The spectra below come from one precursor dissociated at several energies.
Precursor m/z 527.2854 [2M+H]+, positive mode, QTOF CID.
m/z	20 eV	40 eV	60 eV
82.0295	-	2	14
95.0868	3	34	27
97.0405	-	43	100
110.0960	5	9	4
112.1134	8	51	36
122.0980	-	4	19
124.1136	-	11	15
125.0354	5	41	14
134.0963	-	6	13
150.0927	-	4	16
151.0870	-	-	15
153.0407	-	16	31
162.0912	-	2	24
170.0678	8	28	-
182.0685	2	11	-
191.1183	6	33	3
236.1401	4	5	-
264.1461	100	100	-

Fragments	264.1461 C12H18N5O2+; 182.0685 C6H8N5O2+; 170.0678 C5H8N5O2+; 122.0980 C8H12N+; 112.1134 C7H14N+; 95.0868 C7H11+
Formula	C12H17N5O2
Smiles	NC(=O)Cn1cc(C(=O)NCC2(C3CC3)CC2)nn1
